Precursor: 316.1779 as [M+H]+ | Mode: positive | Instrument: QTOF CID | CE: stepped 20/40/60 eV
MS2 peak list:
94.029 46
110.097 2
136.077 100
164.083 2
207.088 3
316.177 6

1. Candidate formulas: C16H21N5O2 (+3.5 ppm), C11H27FN3O4P (-5.4 ppm), C13H25ClF3N3 (+5.4 ppm), C11H21F4N5O (+7.6 ppm), C13H27F2NO3S (+8.4 ppm); 23 CHNOPSFCl formulas within 10 ppm
2. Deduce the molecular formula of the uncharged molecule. C16H21N5O2
3. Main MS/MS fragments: 136.077 C8H10NO+; 94.029 C5H4NO+
4. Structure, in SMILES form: CC(C)n1cccc1C(=O)NC1CCN(c2cnn(C)c2)C1=O
